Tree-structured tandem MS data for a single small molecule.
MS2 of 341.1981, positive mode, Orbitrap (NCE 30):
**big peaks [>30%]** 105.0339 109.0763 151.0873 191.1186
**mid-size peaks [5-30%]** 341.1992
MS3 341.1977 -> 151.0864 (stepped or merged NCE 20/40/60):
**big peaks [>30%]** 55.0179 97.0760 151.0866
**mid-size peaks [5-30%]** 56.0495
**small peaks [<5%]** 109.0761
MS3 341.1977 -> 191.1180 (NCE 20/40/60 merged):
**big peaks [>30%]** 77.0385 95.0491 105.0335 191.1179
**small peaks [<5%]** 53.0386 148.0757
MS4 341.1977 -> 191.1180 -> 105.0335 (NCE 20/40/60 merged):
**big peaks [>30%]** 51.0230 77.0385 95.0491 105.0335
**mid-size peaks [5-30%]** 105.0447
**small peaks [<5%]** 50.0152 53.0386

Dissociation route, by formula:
C19H25N4O2+ -(C11H14N2O)-> C8H11N2O+
C19H25N4O2+ -(C8H10N2O)-> C11H15N2O+ -(C4H10N2)-> C7H5O+
adduct	[M+H]+
formula	C19H24N4O2
smiles	Cc1c(CCC(=O)N2CCN(C(=O)c3ccccc3)CC2)cnn1C
